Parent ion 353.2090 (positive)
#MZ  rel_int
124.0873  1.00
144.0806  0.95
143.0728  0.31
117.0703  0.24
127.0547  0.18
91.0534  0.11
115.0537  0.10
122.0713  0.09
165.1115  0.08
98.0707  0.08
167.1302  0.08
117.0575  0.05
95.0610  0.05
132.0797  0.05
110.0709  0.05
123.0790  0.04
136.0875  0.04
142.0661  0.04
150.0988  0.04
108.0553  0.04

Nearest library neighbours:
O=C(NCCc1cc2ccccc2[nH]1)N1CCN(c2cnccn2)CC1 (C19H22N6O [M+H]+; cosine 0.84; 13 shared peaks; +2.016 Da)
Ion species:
[M+H]+
Anyone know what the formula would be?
C19H24N6O
Suggested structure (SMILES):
c1ccc2cc(CCNC(=O)N3CCN(c4cc(C)[nH]n4)CC3)[nH]c2c1
Instrument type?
Bruker timsTOF Pro 2
Energy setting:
60 eV
CCS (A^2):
177.9
